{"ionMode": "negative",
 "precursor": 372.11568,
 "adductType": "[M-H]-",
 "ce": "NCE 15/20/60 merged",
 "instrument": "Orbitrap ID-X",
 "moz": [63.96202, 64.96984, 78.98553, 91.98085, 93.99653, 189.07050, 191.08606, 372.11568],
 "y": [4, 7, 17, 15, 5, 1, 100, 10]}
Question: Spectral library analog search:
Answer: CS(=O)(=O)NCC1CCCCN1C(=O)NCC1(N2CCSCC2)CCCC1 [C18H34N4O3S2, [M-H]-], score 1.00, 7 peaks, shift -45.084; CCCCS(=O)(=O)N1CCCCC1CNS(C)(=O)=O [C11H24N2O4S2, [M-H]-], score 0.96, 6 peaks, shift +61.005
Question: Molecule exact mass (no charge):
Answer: 373.1227
Question: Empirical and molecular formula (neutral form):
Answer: C16H24ClN3O3S
Question: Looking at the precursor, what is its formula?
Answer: C16H23ClN3O3S-
Question: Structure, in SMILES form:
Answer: CS(=O)(=O)NCC1CCCCN1C(=O)NCCc1ccc(Cl)cc1
